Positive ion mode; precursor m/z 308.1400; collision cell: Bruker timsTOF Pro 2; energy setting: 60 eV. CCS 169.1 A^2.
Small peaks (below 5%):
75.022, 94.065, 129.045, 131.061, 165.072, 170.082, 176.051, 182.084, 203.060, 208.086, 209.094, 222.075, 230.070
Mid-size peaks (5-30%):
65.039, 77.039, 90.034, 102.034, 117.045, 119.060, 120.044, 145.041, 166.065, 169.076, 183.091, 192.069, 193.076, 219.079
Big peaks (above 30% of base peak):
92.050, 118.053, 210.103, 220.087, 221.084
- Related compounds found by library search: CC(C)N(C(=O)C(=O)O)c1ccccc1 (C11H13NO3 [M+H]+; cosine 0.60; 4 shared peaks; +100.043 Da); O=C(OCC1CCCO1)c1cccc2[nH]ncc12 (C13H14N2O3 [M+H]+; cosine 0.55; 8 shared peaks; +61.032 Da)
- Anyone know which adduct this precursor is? [M+H]+
- What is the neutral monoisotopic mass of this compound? 307.1321
- Which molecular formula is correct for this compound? C18H17N3O2
- Ion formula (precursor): C18H18N3O2+
- Diagnostic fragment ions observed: 77.039 = phenyl
- What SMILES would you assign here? CC(C)C(=O)Nc1ccccc1-c1nc2ccccc2[nH]c1=O
